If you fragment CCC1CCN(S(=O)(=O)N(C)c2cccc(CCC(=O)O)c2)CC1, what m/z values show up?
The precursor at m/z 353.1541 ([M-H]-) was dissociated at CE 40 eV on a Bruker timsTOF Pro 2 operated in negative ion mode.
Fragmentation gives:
105.059  0.08 [C7H7N-]
132.081  0.11 [C9H10N-]
133.089  0.20
134.097  1.00 [C9H12N-]
176.075  0.38 [C7H14NO2S-]
198.059  0.04 [C9H12NO2S-]
205.102  0.08 [C8H17N2O2S-]
353.155  0.11 [C17H25N2O4S-]
CCS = 178.7
